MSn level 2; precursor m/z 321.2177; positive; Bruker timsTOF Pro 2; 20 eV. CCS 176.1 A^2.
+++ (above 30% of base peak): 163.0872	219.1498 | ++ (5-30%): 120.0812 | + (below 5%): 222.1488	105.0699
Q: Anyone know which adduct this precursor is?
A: [M+H]+
Q: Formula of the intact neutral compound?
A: C18H28N2O3
Q: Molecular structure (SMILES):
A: CC(C)(C)NC(=O)NCc1cccc(COC2CCOCC2)c1
